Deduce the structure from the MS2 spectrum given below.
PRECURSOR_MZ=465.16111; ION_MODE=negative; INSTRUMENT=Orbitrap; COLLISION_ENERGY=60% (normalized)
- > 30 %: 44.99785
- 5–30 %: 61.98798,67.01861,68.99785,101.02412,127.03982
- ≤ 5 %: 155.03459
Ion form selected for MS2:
[M+HCOO]-
Monoisotopic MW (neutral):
420.1632
Any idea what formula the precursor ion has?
C19H29O13-
Fragment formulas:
127.03982 C6H7O3-; 101.02412 C4H5O3-; 44.99785 CHO2-
The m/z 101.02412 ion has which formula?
C4H5O3-
Q: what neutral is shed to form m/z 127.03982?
C13H22O10
What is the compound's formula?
C18H28O11
Equivalents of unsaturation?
5
Predicted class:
Organic oxygen compounds > Organooxygen compounds > Carbohydrates and carbohydrate conjugates
What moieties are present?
ester; alcohol; methoxy; glycoside
SMILES:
COC(=O)C1=COC(OC2OC(CO)C(O)C(O)C2O)C2C(C)OC(OC)CC12
